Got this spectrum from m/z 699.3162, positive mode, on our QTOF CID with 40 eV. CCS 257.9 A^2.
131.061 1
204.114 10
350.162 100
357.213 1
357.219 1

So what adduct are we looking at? [2M+H]+
Molecular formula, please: C19H19N5O2
Name: 2-(1H-indazol-1-yl)-N-[3-(2-oxo-1,3-diazinan-1-yl)phenyl]acetamide
Elucidated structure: O=C(Cn1ncc2ccccc21)Nc1cccc(N2CCCNC2=O)c1
